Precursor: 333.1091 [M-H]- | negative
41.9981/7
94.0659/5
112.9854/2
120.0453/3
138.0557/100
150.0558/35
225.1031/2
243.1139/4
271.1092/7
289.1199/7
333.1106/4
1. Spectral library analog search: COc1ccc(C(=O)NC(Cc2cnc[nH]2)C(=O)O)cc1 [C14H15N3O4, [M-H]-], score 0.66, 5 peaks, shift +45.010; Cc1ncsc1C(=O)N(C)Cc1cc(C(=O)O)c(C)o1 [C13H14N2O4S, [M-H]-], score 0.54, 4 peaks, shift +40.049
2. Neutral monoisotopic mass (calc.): 334.1165
3. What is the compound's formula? C16H18N2O6
4. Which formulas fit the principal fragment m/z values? 289.1199 C15H17N2O4-; 271.1092 C15H15N2O3-; 243.1139 C14H15N2O2-; 150.0558 C8H8NO2-; 138.0557 C7H8NO2-; 120.0453 C7H6NO-; 94.0659 C6H8N-; 41.9981 CNO-
5. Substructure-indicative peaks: 41.9981 = cyanate
6. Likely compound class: Carboxylic acids and derivatives / Amino acids, peptides, and analogues
7. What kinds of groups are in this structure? carboxylic acid; amide; methoxy; primary amine; benzene ring
8. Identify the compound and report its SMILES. COc1cccc(C(=O)NC2CC(N)(C(=O)O)C3C(C(=O)O)C23)c1
9. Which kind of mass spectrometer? Orbitrap ID-X
10. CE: NCE 30%
